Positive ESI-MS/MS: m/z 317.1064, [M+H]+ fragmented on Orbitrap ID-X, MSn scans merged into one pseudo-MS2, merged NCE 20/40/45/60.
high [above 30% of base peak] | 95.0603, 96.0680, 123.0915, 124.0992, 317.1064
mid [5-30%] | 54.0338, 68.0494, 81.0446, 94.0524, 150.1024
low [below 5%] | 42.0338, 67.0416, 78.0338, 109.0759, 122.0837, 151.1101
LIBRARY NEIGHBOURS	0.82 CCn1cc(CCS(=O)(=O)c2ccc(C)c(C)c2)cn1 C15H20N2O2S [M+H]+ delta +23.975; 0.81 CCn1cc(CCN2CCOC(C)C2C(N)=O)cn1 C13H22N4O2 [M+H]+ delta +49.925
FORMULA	C15H16N4O2S
FRAGMENTS	150.1024 C8H12N3+; 124.0992 C7H12N2+; 123.0915 C7H11N2+; 96.0680 C5H8N2+; 95.0603 C5H7N2+; 94.0524 C5H6N2+; 81.0446 C4H5N2+; 54.0338 C3H4N+
SMILES	CCn1cnc2c1CN(S(=O)(=O)c1ccc(C#N)cc1)CC2
NAME	4-({3-ETHYL-3H,4H,5H,6H,7H-IMIDAZO[4,5-C]PYRIDIN-5-YL}SULFONYL)BENZONITRILE
